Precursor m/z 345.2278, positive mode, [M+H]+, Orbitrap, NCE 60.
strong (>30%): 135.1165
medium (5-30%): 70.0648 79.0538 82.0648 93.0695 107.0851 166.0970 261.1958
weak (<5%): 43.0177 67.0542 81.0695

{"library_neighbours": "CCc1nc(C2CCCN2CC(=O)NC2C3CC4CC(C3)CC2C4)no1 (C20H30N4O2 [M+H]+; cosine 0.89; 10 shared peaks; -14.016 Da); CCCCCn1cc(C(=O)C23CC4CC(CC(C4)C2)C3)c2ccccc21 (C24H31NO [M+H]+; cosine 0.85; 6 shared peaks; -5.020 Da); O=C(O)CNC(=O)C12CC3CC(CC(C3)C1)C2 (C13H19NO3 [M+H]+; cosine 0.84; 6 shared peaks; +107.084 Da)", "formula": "C19H28N4O2", "fragments": "261.1958 C16H25N2O+; 166.0970 C8H12N3O+; 135.1165 C10H15+; 107.0851 C8H11+; 93.0695 C7H9+; 82.0648 C5H8N+; 79.0538 C6H7+; 70.0648 C4H8N+", "diagnostic_ions": "70.0648 = pyrrolinium (proline/pyrrolidine immonium)", "groups": "amide, tertiary amine, pyrrolidine", "smiles": "Cc1nc(C2CCCN2CC(=O)NC2C3CC4CC(C3)CC2C4)no1"}
